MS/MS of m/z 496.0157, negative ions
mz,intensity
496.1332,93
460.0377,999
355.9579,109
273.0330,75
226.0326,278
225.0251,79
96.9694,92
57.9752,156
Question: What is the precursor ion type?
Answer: [M+Cl]-
Question: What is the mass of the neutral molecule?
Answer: 461.0464
Question: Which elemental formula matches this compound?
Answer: C18H15N5O6S2
Question: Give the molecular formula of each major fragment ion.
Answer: 460.0377 C18H14N5O6S2-
Question: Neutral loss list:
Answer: ClH (hydrogen chloride) to 460.0377
Question: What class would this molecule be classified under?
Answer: Benzenoids > Benzene and substituted derivatives > Benzenesulfonamides
Question: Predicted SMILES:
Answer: COc1nccnc1NS(=O)(=O)c1ccc(NC(=O)C=Cc2ccc([N+](=O)[O-])s2)cc1
Question: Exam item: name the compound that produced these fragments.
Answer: Necrosulfonamide
Question: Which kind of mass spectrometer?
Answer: Orbitrap ID-X, MSn scans merged into one pseudo-MS2
Question: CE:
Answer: NCE 15/20/40/60 merged
